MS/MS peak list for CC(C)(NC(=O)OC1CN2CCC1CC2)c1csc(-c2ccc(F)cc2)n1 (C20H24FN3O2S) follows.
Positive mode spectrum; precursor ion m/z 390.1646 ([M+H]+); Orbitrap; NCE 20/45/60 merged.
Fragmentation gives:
58.995/0.02 65.039/0.07 81.070/0.03 82.065/0.12 99.026/0.06 110.096/0.28 128.107/0.16 171.113/0.33 220.060/1.00 390.164/0.33
